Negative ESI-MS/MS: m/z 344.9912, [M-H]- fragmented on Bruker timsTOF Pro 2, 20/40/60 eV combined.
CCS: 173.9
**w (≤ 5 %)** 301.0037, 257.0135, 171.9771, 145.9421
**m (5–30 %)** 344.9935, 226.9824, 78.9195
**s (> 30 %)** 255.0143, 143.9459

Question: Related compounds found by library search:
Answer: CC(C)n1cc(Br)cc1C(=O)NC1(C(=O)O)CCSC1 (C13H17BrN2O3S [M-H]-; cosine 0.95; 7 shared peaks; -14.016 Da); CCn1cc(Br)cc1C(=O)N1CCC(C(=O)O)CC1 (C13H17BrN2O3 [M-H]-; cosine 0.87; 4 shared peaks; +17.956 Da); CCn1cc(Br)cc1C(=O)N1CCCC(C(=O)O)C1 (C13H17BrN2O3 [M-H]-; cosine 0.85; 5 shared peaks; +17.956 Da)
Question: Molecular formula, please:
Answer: C12H15BrN2O3S
Question: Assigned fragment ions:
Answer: 255.0143 C10H12BrN2O-; 226.9824 C8H8BrN2O-; 143.9459 C4H3BrN-; 78.9195 Br-
Question: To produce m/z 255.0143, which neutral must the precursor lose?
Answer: C2H2O2S
Question: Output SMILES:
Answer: CCn1cc(Br)cc1C(=O)NC1(C(=O)O)CCSC1
